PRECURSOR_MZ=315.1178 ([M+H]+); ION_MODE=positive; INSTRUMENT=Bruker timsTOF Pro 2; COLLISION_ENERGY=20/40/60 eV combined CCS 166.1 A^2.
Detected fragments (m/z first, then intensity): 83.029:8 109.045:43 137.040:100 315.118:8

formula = C14H19FN2O3S
fragments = 137.040 C8H6FO+; 109.045 C7H6F+
smiles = Cc1cc(C(=O)N2CCN(S(C)(=O)=O)C(C)C2)ccc1F
